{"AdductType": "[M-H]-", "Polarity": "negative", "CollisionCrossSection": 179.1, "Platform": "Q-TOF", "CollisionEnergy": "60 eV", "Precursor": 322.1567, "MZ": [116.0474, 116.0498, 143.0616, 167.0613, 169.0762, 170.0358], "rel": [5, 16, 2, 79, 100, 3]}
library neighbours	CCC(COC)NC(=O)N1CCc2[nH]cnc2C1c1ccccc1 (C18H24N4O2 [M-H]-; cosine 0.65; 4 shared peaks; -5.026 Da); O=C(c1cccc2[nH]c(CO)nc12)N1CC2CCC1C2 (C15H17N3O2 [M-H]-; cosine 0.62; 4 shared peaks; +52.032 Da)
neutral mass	323.1634
formula	C19H21N3O2
groups	amide; benzene ring; pyridine; piperidine
smiles	CC(=O)N1CCCC(C(=O)Nc2ncccc2-c2ccccc2)C1
name	1-acetyl-N-(3-phenylpyridin-2-yl)piperidine-3-carboxamide
